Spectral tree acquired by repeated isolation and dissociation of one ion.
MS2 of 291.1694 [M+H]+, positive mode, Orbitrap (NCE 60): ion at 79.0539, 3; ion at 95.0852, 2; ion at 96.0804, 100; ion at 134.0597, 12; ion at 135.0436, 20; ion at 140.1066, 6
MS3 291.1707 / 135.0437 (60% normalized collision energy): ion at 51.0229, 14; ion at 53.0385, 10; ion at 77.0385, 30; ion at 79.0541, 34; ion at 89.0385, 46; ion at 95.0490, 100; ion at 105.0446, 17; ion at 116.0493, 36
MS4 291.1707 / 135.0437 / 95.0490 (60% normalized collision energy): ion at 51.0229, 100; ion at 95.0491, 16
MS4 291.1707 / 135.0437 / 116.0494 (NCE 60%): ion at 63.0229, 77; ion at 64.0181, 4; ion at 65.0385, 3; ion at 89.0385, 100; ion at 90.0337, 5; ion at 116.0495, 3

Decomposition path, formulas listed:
C16H23N2O3+, minus C8H16N2O gives C8H7O2+, minus C2O gives C6H7O+
Formula	C16H22N2O3
Smiles	O=C(CCC1CCCNC1)NCc1ccccc1C(=O)O
